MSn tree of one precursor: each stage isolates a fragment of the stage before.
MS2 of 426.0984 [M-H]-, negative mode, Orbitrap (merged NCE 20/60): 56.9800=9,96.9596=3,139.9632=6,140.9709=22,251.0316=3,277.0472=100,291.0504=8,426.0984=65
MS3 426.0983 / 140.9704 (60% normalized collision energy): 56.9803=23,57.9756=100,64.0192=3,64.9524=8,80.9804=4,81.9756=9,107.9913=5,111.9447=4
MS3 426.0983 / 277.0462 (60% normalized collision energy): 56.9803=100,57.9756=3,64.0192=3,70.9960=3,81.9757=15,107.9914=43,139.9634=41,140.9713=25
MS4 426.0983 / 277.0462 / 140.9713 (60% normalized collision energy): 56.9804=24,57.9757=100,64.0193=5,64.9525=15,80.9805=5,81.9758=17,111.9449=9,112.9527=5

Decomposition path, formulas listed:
C18H24N3O3S3-, minus C5H11NO2S gives C13H13N2OS2-
Formula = C18H25N3O3S3
Name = 4-[4-METHYL-5-(PYRROLIDINE-1-CARBONYL)-1,3-THIAZOL-2-YL]-N-(2-METHYLBUTAN-2-YL)THIOPHENE-2-SULFONAMIDE
Smiles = c1sc(S(=O)(=O)NC(C)(C)CC)cc1-c1nc(C)c(C(=O)N2CCCC2)s1
